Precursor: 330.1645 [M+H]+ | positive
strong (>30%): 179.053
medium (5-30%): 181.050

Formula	C18H23N3OS
Precursor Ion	C18H24N3OS+
Fragments	179.053 C10H11OS+
Groups	amide, piperidine, thiophene, imidazole
Smiles	O=C(c1cc2c(s1)CCCCC2)N1CCCC(n2ccnc2)C1
Instrument	Bruker timsTOF Pro 2
Collision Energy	40 eV
Ccs	185.4
